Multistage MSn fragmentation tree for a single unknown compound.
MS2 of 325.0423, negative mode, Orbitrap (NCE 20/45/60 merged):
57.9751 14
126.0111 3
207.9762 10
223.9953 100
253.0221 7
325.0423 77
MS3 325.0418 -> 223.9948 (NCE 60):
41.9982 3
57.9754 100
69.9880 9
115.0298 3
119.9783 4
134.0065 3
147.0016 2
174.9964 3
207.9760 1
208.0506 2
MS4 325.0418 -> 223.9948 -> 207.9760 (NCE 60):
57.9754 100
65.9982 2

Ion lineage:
C12H13N4O3S2- -(C4H7NO2)-> C8H6N3OS2- -(H2N)-> C8H4N2OS2-
{"adduct": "[M-H]-", "formula": "C12H14N4O3S2", "smiles": "CCOC(=O)N1CCc2c(sc3[nH]c(=S)n(N)c(=O)c23)C1"}
